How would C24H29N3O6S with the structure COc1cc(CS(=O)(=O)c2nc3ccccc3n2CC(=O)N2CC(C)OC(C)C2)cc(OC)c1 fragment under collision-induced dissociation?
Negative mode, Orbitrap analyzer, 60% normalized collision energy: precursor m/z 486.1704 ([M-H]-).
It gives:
63.9617 100
145.0395 30
151.0754 15
131.0605 11
136.0522 8
